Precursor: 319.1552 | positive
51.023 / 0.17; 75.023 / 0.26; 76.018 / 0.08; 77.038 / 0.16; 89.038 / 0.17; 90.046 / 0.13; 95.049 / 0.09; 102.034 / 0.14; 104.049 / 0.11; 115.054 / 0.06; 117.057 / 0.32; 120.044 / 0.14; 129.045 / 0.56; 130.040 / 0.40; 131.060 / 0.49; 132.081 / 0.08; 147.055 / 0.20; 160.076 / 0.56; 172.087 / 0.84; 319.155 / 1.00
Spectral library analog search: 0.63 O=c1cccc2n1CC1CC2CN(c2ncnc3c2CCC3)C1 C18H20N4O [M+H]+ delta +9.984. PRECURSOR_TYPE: [M+H]+. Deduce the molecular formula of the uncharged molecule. C19H18N4O. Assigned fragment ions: 172.087 C10H10N3+, 160.076 C10H10NO+, 131.060 C8H7N2+, 129.045 C8H5N2+, 117.057 C8H7N+, 102.034 C7H4N+, 77.038 C6H5+, 51.023 C4H3+. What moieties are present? benzene ring; pyridine; piperidine. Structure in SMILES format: O=c1cccc2n1CC1CC2CN(c2cnc3ccccc3n2)C1. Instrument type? Orbitrap ID-X, MSn scans merged into one pseudo-MS2. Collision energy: stepped or merged NCE 20/40/45/60.
